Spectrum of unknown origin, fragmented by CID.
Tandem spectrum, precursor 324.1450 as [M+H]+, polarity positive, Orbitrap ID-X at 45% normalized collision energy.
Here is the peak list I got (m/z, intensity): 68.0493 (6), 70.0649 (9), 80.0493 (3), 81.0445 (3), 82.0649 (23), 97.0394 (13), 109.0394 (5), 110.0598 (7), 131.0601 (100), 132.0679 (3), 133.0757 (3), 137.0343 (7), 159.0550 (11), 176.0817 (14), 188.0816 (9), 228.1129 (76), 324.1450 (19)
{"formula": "C17H17N5O2", "smiles": "O=C(Cn1cnc2ccccc21)N1CCC(Oc2cnccn2)C1"}
